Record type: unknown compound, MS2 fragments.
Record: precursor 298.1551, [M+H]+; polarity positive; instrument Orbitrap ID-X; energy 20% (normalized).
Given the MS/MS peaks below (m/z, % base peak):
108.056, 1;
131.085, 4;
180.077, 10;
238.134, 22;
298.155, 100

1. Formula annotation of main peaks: 238.134 C15H16N3+; 180.077 C8H10N3O2+; 131.085 C10H11+
2. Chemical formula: C17H19N3O2
3. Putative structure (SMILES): COC(=O)c1cc(C)nc(N2CCC(c3ccccc3)C2)n1
